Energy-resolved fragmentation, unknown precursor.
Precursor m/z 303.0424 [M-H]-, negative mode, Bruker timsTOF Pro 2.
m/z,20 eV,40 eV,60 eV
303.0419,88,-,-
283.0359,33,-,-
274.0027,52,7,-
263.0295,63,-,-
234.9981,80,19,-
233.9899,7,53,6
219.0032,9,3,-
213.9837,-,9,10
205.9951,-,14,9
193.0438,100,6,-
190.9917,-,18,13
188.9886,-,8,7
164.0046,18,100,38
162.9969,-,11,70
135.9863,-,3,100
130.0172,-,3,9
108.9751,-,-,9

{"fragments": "283.0359 C12H9F2N2O2S-; 274.0027 C10H5F3N2O2S-; 263.0295 C12H8FN2O2S-; 234.9981 C10H4FN2O2S-; 233.9899 C10H3FN2O2S-; 193.0438 C9H9N2OS-; 190.9917 C8H3N2O2S-; 164.0046 C7H4N2OS-", "formula": "C12H11F3N2O2S", "smiles": "CCOc1ccc2nc(NC(=O)CC(F)(F)F)sc2c1"}
